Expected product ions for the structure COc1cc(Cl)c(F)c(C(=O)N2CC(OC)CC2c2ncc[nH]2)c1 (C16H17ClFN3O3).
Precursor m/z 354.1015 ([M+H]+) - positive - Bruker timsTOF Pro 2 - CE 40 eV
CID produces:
78.034 4 C5H4N+
95.029 2 C6H4F+
95.061 8 C5H7N2+
119.061 100
159.002 7 C7H5ClFO+
186.997 89 C8H5ClFO2+
260.049 2 C11H12ClFNO3+
CCS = 180.9
